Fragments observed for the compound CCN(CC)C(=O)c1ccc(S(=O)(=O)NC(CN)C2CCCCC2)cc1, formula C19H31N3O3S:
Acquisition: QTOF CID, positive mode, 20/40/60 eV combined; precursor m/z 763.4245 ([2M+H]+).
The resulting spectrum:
# Ion m/z	RelativeIntensity	Annotation
382.2155	100.0	C19H32N3O3S+
269.0948	8.4	C12H17N2O3S+
126.1287	5.4	C8H16N+
Ion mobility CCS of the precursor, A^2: 282.7
